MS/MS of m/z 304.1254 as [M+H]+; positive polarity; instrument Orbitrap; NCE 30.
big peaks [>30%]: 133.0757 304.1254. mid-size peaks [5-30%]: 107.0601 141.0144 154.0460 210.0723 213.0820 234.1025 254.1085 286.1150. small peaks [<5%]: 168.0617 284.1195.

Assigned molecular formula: C16H15F2N3O
Candidate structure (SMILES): c1ccc(F)c(C(=O)N(C)C2CN(c3ccccn3)C2)c1F
